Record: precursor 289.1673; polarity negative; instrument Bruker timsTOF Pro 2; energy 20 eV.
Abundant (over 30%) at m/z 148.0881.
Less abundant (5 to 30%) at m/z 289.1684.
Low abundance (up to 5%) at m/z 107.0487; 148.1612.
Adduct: [M-H]-
Formula: C15H22N4O2
Smiles: CCOC1CC(NC(=O)Nc2cnc(CC3CC3)nc2)C1
Name: 1-[2-(cyclopropylmethyl)pyrimidin-5-yl]-3-[(1r,3r)-3-ethoxycyclobutyl]urea
